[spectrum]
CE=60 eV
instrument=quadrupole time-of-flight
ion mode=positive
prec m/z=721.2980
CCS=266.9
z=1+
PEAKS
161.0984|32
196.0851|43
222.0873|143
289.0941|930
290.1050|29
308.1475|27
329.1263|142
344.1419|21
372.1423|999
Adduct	[2M+Na]+
Neutral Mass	349.1539
Formula	C19H19N5O2
Fragments	372.1423 C19H19N5NaO2+
Groups	amide, benzene ring
Name	N-[2-(1-cyclopropyl-1H-1,2,3,4-tetrazol-5-yl)phenyl]-2-(4-methylphenoxy)acetamide
Smiles	Cc1ccc(OCC(=O)Nc2ccccc2-c2nnnn2C2CC2)cc1
